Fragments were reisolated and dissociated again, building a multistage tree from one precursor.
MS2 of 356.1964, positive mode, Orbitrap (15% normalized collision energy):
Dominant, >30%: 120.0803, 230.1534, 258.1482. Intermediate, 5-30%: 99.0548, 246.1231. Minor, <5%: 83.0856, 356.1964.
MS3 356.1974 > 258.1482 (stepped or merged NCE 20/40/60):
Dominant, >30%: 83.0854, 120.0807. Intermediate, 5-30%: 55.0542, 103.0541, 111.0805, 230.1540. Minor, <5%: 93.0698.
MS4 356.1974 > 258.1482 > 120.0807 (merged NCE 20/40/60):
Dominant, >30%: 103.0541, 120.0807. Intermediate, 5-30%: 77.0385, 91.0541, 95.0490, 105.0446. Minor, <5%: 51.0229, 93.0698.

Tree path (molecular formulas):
C20H26N3O3+ -(C4H6N2O)-> C16H20NO2+ -(C8H10O2)-> C8H10N+
What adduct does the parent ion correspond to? [M+H]+. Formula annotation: C20H25N3O3. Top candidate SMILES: Cc1cc(NC(=O)C(Cc2ccccc2)NC(=O)C2CCCCC2)no1.
